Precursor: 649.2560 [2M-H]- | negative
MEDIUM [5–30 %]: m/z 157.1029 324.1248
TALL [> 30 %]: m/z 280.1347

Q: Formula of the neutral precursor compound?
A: C19H19NO4
Q: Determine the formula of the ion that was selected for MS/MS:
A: C38H37N2O8-
Q: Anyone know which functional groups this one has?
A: carboxylic acid; amide; benzene ring; furan
Q: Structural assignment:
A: O=C(O)c1ccc(CNC(=O)C2CC23CCCc2ccccc23)o1
Q: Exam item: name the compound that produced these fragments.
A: 5-[({3',4'-dihydro-2'H-spiro[cyclopropane-1,1'-naphthalen]-3-yl}formamido)methyl]furan-2-carboxylic acid
Q: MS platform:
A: Bruker timsTOF Pro 2
Q: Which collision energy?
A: 40 eV
Q: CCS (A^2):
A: 236.0
